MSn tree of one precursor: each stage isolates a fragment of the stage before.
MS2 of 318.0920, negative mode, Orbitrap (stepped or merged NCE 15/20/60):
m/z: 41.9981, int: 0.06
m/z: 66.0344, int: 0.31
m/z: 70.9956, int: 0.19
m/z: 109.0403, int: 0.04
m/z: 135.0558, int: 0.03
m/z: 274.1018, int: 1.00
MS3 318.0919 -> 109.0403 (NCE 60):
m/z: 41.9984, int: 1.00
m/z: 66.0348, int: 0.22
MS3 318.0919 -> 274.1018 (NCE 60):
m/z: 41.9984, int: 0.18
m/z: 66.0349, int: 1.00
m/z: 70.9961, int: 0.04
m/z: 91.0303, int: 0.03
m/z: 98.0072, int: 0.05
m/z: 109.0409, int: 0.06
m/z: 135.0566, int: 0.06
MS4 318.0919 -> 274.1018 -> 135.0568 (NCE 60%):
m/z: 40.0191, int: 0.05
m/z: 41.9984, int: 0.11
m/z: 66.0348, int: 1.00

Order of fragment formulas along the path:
C15H16N3O3S- -(C10H11NO2S)-> C5H5N2O-
C15H16N3O3S- -(CO2)-> C14H16N3OS- -(C7H9NS)-> C7H7N2O-
Question: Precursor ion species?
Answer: [M-H]-
Question: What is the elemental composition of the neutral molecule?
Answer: C15H17N3O3S
Question: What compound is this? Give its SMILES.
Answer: Cc1nc(C2CCN(C(=O)c3ccc[nH]3)CC2)sc1C(=O)O
